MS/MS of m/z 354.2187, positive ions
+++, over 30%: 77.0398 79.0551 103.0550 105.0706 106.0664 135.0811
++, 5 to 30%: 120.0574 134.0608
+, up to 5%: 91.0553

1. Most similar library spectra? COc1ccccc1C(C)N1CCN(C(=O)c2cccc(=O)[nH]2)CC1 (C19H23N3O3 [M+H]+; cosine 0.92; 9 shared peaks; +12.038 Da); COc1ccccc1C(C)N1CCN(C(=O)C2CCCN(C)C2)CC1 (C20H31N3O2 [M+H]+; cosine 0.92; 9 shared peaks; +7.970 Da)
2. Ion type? [M+H]+
3. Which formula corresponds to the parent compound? C21H27N3O2
4. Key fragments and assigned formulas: 135.0811 C9H11O+, 106.0664 C7H8N+, 105.0706 C8H9+
5. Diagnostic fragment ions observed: 91.0553 = benzyl/tropylium; 77.0398 = phenyl
6. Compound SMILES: COc1ccccc1C(C)N1CCN(C(=O)c2cc[nH]c2C2CC2)CC1
7. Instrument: Bruker timsTOF Pro 2
8. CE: 60 eV
9. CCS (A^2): 189.8
